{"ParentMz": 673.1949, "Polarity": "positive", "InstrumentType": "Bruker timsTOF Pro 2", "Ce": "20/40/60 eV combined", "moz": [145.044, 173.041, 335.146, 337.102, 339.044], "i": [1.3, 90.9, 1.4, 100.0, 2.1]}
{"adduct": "[2M+H]+", "neutral_mass": "336.0944", "precursor_ion": "C32H35F2N4O6S2+", "formula": "C16H17FN2O3S", "rdbe": "9", "groups": "amide; sulfonamide; benzene ring; piperidine; aryl fluoride", "smiles": "NS(=O)(=O)C1CCCN(C(=O)c2ccc(F)c3ccccc23)C1"}
